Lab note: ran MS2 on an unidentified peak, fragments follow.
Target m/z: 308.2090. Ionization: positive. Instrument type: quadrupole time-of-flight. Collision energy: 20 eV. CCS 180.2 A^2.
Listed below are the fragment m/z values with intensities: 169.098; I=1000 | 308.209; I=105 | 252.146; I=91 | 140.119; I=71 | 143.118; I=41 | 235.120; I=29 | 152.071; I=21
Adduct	[M+H]+
Neutral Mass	307.2008
Neutral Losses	C4H8 (butene) to 252.146
Formula	C15H25N5O2
Rdbe	6
Smiles	CC1CCC(C(N)=O)CN1C(=O)Nc1cnn(C(C)(C)C)c1
